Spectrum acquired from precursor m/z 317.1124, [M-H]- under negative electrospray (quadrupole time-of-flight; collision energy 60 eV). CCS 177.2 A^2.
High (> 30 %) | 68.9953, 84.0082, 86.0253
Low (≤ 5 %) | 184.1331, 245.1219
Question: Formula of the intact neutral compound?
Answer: C14H17F3N2O3
Question: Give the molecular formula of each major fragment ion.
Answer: 86.0253 C3H4NO2-, 84.0082 C3H2NO2-, 68.9953 CF3-
Question: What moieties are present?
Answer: alcohol, urea, benzene ring, trifluoromethyl
Question: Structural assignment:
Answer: O=C(NC(CO)CO)NC1(C(F)(F)F)CCc2ccccc21
